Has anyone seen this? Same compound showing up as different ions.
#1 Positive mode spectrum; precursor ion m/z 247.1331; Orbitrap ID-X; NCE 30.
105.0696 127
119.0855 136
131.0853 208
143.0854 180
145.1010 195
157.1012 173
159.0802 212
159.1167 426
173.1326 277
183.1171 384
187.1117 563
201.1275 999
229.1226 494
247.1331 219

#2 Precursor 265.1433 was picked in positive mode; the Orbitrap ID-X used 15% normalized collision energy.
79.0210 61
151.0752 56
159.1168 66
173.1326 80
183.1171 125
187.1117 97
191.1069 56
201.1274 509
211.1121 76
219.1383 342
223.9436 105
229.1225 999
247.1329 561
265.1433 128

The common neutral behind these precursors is 282.1470 from 247.1331 as [M+H-2H2O]+; 282.1466 from 265.1433 as [M+H-H2O]+.
Formula	C15H22O5
Fragments	from the [M+H-H2O]+ precursor, 247.1329 C15H19O3+, 229.1225 C15H17O2+, 219.1383 C14H19O2+, 201.1274 C14H17O+, 183.1171 C14H15+
Class	Lipids and lipid-like molecules > Prenol lipids > Terpene lactones
Smiles	C=C1C(=O)OC2C1CCC(C)C(CCC(=O)O)C2(C)O
